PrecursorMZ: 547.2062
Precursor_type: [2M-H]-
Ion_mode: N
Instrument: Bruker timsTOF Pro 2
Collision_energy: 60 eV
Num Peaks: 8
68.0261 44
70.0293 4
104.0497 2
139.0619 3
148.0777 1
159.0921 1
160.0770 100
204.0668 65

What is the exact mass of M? 274.1066. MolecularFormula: C13H14N4O3. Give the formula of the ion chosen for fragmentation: C26H27N8O6-. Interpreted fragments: 204.0668 C11H10NO3-; 160.0770 C10H10NO-; 70.0293 C3H4NO-; 68.0261 C2H2N3-. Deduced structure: O=C(CCn1ccnn1)NCc1cccc(C(=O)O)c1. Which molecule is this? 3-{[3-(1H-1,2,3-triazol-1-yl)propanamido]methyl}benzoic acid.
